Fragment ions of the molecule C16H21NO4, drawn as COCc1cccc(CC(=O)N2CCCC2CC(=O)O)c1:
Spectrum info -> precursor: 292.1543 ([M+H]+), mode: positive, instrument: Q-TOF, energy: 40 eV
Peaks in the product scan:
[70.0663,12.4] [77.0395,7.4] [79.0552,8.6] [82.0661,20.3] [103.0552,17.7] [105.0707,100.0] [110.0607,55.2] [128.0715,46.1] [130.0868,6.2] [131.0501,48.3] [135.0812,7.1]
Collision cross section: 161.8
